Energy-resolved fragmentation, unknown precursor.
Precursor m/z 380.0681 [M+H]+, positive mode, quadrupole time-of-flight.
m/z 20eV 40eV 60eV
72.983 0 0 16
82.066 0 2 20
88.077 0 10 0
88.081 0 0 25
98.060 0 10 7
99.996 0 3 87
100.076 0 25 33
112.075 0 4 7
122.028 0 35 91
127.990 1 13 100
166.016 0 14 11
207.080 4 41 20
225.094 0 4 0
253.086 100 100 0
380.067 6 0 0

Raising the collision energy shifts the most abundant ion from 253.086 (C8H17N2O5S+) to 127.990 (C5H3ClNO+).
{"fragments": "253.086 C8H17N2O5S+, 207.080 C7H15N2O3S+, 127.990 C5H3ClNO+, 122.028 C3H8NO2S+, 100.076 C5H10NO+, 99.996 C4H3ClN+, 98.060 C5H8NO+, 82.066 C5H8N+", "formula": "C13H18ClN3O6S", "smiles": "C(C(=O)O)N(CC1CN(C(=O)c2cc(Cl)c[nH]2)CCO1)S(C)(=O)=O"}
